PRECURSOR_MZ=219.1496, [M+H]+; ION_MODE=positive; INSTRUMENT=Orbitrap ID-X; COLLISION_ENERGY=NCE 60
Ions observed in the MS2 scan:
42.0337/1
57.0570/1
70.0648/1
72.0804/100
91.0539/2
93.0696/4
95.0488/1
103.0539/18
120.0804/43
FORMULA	C13H18N2O
NAME	(5R)-(+)-2,2,3-Trimethyl-5-benzyl-4-imidazolidinone
SMILES	CN1C(=O)C(Cc2ccccc2)NC1(C)C
